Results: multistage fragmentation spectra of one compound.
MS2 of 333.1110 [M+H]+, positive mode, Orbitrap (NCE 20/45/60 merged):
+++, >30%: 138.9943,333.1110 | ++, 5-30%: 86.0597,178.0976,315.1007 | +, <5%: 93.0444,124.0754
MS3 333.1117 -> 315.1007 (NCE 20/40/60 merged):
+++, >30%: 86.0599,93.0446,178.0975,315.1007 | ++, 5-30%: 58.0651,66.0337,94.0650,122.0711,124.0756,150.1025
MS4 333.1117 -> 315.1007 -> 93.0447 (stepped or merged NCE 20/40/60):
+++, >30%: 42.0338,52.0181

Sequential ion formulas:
C16H18ClN4O2+ -(H2O)-> C16H16ClN4O+ -(C11H11ClN2O)-> C5H5N2+
Q: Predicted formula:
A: C16H17ClN4O2
Q: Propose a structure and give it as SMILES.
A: O=C(NCc1nccc(N2CCOCC2)n1)c1ccccc1Cl
